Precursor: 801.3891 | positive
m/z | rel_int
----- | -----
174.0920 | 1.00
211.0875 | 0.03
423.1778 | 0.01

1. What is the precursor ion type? [2M+H]+
2. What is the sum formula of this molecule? C24H24N4O2
3. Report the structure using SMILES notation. C(=O)(NCc1ccc(N2CCCC2=O)cc1)c1cc(C2CC2)nn1-c1ccccc1
4. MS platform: Bruker timsTOF Pro 2
5. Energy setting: 60 eV
6. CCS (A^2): 278.5
